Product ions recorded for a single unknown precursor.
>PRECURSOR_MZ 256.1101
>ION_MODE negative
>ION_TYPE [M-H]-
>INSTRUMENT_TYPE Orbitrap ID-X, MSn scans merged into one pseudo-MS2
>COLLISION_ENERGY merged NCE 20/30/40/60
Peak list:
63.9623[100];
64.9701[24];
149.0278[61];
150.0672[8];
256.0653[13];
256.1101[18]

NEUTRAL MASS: 257.1164
PRECURSOR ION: C14H14N3O2-
FRAGMENTS: 150.0672 C7H8N3O-
FORMULA: C14H15N3O2
RDBE: 9
SMILES: O=c1cc(N2CCOC(c3ccccc3)C2)nc[nH]1
